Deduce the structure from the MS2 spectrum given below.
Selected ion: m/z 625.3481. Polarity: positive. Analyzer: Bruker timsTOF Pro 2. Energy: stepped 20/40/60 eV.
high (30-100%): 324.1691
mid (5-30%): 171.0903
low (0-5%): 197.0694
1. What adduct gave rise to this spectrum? [2M+Na]+
2. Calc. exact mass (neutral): 301.1790
3. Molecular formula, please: C17H23N3O2
4. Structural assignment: O=C(NC1CCCc2cccnc21)NC1CC12CCOCC2
5. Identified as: 3-{6-oxaspiro[2.5]octan-1-yl}-1-[(8R)-5,6,7,8-tetrahydroquinolin-8-yl]urea
